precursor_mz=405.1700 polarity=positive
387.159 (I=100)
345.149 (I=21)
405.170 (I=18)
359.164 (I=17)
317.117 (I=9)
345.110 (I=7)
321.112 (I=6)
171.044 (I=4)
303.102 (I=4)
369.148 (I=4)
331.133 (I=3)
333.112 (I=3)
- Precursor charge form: [M+H]+
- Formulas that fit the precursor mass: C25H24O5 (+0.9 ppm), C16H18F2N10O (-1.5 ppm), C12H27Cl2FN8O2 (+2.3 ppm), C18H27ClF2N4S (+3.5 ppm), C20H33ClO2S2 (+4.1 ppm); 72 CHNOPSFCl formulas within 5 ppm
- Composition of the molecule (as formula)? C25H24O5
- What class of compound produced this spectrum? Neoflavonoids / Prenylated neoflavonoids
- What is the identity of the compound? MAB5
- Annotated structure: CCC(C)C(=O)c1c2c(c3oc(=O)cc(-c4ccccc4)c3c1O)C=CC(C)(C)O2
- Organisms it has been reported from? Mammea punctata, Mammea africana, Mammea siamensis
- Which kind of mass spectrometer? Orbitrap ID-X
- Collision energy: NCE 30
